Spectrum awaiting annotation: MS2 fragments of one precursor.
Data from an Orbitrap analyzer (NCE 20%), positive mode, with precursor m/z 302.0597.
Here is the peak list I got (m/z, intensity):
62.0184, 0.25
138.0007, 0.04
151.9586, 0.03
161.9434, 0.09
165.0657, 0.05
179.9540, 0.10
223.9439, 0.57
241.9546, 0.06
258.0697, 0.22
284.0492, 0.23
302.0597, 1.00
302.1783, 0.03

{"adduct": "[M+H]+", "formula": "C14H11N3O3S", "smiles": "COc1ccc2nc(Sc3ncccc3C(=O)O)[nH]c2c1"}
